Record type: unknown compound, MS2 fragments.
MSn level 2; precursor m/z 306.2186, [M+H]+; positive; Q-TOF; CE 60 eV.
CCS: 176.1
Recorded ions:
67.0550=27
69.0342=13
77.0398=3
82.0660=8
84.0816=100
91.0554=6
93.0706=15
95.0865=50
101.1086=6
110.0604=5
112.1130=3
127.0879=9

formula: C17H27N3O2
groups: amide; urea; piperidine
smiles: O=C(NCC1=CCCCC1)NC1CCN(C(=O)C2CC2)CC1
